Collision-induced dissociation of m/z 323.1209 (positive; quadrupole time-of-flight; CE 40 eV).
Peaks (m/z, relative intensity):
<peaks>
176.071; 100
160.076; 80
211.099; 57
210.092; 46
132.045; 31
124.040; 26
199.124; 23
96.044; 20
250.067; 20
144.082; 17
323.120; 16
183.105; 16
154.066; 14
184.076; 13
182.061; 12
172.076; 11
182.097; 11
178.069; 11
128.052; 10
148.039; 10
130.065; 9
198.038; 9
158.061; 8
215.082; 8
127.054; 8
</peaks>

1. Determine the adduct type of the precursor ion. [M+H]+
2. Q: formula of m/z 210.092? C11H13FNO2+
3. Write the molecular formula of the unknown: C16H16F2N2O3
4. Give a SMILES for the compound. CCc1ncoc1C(=O)N1CCCc2cccc(OC(F)F)c21
